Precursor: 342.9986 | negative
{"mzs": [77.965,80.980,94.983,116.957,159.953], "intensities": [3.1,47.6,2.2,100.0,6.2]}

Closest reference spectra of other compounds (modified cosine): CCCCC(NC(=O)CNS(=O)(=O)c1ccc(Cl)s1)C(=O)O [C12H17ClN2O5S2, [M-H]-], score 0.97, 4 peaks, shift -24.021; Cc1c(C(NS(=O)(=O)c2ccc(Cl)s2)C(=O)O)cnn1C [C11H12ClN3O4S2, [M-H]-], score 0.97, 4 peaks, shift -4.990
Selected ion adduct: [M-H]-
Formula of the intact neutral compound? C13H13ClN2O3S2
Structural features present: amide, sulfonamide, benzene ring, thiophene, aryl chloride
Elucidated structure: NC(=O)C(Cc1ccccc1)NS(=O)(=O)c1ccc(Cl)s1
Instrument: Bruker timsTOF Pro 2
Energy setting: 60 eV
Collision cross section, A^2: 169.7
